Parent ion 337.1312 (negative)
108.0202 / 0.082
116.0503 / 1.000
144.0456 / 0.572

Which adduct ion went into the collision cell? [M-H]-. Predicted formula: C18H18N4O3. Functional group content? amide, benzene ring, pyridine, pyrazole. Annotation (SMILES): O=C(Nc1cnn(CC2CCCO2)c1)c1cc(O)nc2ccccc12. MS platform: Bruker timsTOF Pro 2. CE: 60 eV. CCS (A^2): 187.8.
